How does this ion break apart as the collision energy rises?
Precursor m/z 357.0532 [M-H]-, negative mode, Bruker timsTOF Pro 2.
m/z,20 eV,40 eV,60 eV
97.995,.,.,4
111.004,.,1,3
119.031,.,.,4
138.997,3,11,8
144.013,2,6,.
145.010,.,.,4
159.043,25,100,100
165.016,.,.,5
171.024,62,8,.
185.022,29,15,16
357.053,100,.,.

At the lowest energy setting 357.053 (C15H12F3N2O3S-) is the base peak; at the highest, 159.043 (C8H6F3-) is.
Annotated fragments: 185.022 C9H4F3O-, 171.024 C6H7N2O2S-, 159.043 C8H6F3-, 138.997 C5H3N2OS-
Give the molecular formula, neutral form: C15H13F3N2O3S
Library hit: methyl 2-(2-{2-[3-(trifluoromethyl)phenyl]acetamido}-1,3-thiazol-4-yl)acetate
Give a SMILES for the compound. COC(=O)Cc1csc(NC(=O)Cc2cccc(C(F)(F)F)c2)n1
